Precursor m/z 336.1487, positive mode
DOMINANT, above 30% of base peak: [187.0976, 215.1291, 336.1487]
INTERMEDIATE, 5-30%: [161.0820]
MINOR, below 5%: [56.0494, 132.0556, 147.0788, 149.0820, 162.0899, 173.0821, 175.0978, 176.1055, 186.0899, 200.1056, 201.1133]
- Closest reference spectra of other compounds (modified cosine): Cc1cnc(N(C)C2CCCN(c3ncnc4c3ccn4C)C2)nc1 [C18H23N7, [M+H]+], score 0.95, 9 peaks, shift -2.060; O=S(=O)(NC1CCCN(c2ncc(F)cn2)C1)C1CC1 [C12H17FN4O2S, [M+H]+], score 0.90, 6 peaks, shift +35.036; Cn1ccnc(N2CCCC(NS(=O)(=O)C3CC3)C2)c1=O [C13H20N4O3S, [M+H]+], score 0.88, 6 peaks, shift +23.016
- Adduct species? [M+H]+
- Neutral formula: C15H21N5O2S
- Note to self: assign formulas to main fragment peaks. 215.1291 C12H15N4+; 187.0976 C10H11N4+; 173.0821 C9H9N4+; 161.0820 C8H9N4+
- SMILES: Cn1ccc2c(N3CCCC(NS(=O)(=O)C4CC4)C3)ncnc21
- Identify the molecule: N-(1-{7-methyl-7H-pyrrolo[2,3-d]pyrimidin-4-yl}piperidin-3-yl)cyclopropanesulfonamide
- Instrument: Orbitrap ID-X
- Collision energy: NCE 20/45/60 merged
